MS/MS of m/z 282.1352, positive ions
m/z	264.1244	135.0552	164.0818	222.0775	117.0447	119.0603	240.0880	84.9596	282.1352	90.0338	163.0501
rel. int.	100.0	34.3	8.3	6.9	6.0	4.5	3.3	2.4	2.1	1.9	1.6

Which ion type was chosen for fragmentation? [M+H]+
Molecule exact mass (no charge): 281.1277
Which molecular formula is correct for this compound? C15H15N5O
Identify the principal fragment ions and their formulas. 264.1244 C15H14N5+, 240.0880 C12H10N5O+, 222.0775 C12H8N5+, 164.0818 C8H10N3O+, 135.0552 C7H7N2O+, 119.0603 C7H7N2+, 117.0447 C7H5N2+
Any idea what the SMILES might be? Cc1nc(C(=O)Nc2cc3n(n2)CCCC3)ccc1C#N
Instrument: Orbitrap ID-X
CE: NCE 45%
